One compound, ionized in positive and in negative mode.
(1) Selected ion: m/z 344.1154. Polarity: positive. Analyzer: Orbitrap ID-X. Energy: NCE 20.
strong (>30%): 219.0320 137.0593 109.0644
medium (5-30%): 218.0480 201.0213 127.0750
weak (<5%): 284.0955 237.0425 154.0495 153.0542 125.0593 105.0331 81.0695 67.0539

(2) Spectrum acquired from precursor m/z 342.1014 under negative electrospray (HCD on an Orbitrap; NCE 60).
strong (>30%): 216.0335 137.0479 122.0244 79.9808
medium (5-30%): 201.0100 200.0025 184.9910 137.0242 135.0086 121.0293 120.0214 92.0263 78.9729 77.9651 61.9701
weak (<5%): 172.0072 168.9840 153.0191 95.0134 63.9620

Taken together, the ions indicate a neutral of 343.1081 from 344.1154 as [M+H]+; 343.1087 from 342.1014 as [M-H]-.
Q: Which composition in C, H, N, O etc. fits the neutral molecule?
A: C15H21NO6S
Q: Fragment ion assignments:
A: from the [M-H]- precursor, 216.0335 C8H10NO4S-; 120.0214 C7H4O2-; 92.0263 C6H4O-; 79.9808 H2NO2S-; 77.9651 NO2S-
Q: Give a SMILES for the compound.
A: O(C)c1ccc(OC)c(S(=O)(=O)NC2(CC(=O)O)CCCC2)c1
